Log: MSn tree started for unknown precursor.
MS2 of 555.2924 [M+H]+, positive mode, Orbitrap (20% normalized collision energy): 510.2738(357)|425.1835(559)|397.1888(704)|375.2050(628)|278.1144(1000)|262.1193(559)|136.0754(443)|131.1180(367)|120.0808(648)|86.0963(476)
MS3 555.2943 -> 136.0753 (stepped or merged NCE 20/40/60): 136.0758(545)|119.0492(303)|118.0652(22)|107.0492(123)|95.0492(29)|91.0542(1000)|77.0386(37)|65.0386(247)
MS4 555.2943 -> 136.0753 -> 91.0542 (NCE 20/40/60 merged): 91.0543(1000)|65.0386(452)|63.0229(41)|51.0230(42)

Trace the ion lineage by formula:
C28H39N6O6+ -(C20H29N5O5)-> C8H10NO+ -(CH3NO)-> C7H7+
- Composition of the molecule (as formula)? C28H38N6O6
- SMILES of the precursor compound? CC(C)CC(NC(=O)C(Cc1ccccc1)NC(=O)CNC(=O)CNC(=O)C(N)Cc1ccc(O)cc1)C(N)=O
- Which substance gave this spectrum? Leu-Enkephalin amide
